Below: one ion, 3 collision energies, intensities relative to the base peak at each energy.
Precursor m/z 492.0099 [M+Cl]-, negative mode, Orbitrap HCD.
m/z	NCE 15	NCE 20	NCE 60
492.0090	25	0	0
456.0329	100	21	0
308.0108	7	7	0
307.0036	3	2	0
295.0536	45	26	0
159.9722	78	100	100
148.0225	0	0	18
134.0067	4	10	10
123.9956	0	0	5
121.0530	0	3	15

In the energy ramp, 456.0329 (C22H16Cl2N3O2S-) starts as the base peak and 159.9722 (C6H4Cl2N-) ends as it.
- Peak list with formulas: 456.0329 C22H16Cl2N3O2S-; 159.9722 C6H4Cl2N-; 148.0225 C8H6NS-; 134.0067 C7H4NS-
- Proposed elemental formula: C22H17Cl2N3O2S
- What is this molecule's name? diflapolin
- Annotated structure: Cc1cc(OCc2nc3ccccc3s2)ccc1NC(=O)Nc1ccc(Cl)c(Cl)c1
